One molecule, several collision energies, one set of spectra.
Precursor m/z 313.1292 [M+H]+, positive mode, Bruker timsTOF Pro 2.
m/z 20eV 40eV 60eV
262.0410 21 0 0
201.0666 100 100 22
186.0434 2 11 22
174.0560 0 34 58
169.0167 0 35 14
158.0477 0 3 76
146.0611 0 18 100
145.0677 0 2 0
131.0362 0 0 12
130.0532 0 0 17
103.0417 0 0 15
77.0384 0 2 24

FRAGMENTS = 201.0666 C11H9N2O2+, 186.0434 C10H6N2O2+, 158.0477 C9H6N2O+, 130.0532 C8H6N2+, 77.0384 C6H5+
FORMULA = C16H16N4O3
SMILES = COc1ccc(-c2n[nH]cc2C(=O)NCc2cc(C)on2)cc1
NAME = 3-(4-methoxyphenyl)-N-[(5-methyl-1,2-oxazol-3-yl)methyl]-1H-pyrazole-4-carboxamide
